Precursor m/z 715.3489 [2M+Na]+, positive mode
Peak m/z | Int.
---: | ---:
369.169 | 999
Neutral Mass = 346.1794
Formula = C21H22N4O
Fragments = 369.169 C21H22N4NaO+
Instrument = Bruker timsTOF Pro 2
Collision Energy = 60 eV
Ccs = 269.3
